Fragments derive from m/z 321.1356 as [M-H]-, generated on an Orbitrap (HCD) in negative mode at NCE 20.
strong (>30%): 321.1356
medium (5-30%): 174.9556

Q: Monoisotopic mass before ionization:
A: 322.1430
Q: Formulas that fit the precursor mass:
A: C14H23FO7 (+0.3 ppm), C18H18N4O2 (-0.3 ppm), C10H22N6O4S (+1.7 ppm), C7H21ClF2N8O2 (-4.7 ppm); 21 CHNOPSFCl formulas within 5 ppm
Q: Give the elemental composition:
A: C18H18N4O2
